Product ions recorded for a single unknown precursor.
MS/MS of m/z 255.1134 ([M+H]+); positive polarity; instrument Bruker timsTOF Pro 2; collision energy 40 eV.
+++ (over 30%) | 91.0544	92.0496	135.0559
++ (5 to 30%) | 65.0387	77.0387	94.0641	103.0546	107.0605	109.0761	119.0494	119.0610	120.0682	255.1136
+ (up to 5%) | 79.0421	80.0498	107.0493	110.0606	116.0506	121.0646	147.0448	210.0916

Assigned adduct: [M+H]+. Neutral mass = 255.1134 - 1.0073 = 254.1061 Da.
We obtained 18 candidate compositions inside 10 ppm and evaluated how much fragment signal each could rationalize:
C12H15FN2O3 -2.2 ppm, 98%
C15H14N2O2 +2.3 ppm, 98%
C10H15ClN6 +5.7 ppm, 95%
C8H11FN8O +8.4 ppm, 97%
Parsimony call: C15H14N2O2 (+2.3 ppm, RDBE 10) beats C12H15FN2O3, which covers the fragments equally but needs more heteroatom kinds.
Subformula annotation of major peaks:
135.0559 C7H7N2O+, loss of C8H8O
119.0494 C8H7O+, loss of C7H8N2O
103.0546 C8H7+, loss of C7H8N2O2
92.0496 C6H6N+, loss of C9H9NO2
91.0544 C7H7+, loss of C8H8N2O2; benzyl/tropylium
The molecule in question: N-[(pyridin-3-yl)methyl]-2,3-dihydro-1-benzofuran-2-carboxamide (C15H14N2O2), SMILES c1cncc(CNC(=O)C2Cc3ccccc3O2)c1.
